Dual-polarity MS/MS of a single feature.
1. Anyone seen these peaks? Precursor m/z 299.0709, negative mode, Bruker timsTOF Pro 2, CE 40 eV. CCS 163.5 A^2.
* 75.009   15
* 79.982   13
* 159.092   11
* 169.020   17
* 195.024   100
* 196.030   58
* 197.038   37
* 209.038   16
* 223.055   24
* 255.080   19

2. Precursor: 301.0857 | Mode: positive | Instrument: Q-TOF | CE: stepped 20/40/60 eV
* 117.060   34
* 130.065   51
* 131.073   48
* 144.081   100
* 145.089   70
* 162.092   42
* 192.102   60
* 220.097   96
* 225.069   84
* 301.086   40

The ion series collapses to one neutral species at 300.0782 from 299.0709 as [M-H]-; 300.0784 from 301.0857 as [M+H]+.
Formula: C12H16N2O5S
Fragments: from the [M+H]+ precursor, 225.069 C10H13N2O2S+; 220.097 C12H14NO3+; 192.102 C11H14NO2+; 145.089 C10H11N+; 144.081 C10H10N+
Smiles: NS(=O)(=O)c1ccc2c(c1)N(CCOCC(=O)O)CC2
